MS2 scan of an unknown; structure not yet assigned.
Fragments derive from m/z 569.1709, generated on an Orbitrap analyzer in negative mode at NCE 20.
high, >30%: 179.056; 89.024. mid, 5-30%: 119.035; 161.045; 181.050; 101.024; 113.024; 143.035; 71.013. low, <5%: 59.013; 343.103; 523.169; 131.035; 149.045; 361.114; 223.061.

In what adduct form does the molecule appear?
[M+HCOO]-
Neutral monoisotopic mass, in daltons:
524.1741
Report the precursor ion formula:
C22H33O17-
List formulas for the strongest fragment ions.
181.050 C9H9O4-; 179.056 C6H11O6-; 161.045 C6H9O5-; 143.035 C6H7O4-; 119.035 C4H7O4-; 113.024 C5H5O3-; 101.024 C4H5O3-; 89.024 C3H5O3-
Propose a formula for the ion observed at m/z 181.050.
C9H9O4-
Which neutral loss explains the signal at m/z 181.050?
C13H24O13
Anything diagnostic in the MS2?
113.024 = hexuronic-acid or hexose ring fragment; 59.013 = acetate or sugar cross-ring ion
Q: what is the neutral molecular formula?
C21H32O15
Degrees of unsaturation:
6
So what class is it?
Prenol lipids / Terpene glycosides
How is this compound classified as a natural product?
Terpenoids / Monoterpenoids / Iridoids monoterpenoids
Which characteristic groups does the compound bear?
alcohol, glycoside
Which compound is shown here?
Melittoside
What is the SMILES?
OCC1=CC(O)C2(OC3OC(CO)C(O)C(O)C3O)C=COC(OC3OC(CO)C(O)C(O)C3O)C12
